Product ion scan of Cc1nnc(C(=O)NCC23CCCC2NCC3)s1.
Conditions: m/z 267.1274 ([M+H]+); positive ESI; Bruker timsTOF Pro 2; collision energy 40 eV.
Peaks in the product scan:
| m/z | rel. int. | ion |
|---|---|---|
| 79.0546 | 14 | C6H7+ |
| 95.0863 | 11 | C7H11+ |
| 101.0177 | 20 | C3H5N2S+ |
| 107.0861 | 11 | C8H11+ |
| 110.0971 | 7 | C7H12N+ |
| 122.0974 | 8 | C8H12N+ |
| 124.1130 | 15 | C8H14N+ |
| 167.1187 | 100 | C9H15N2O+ |
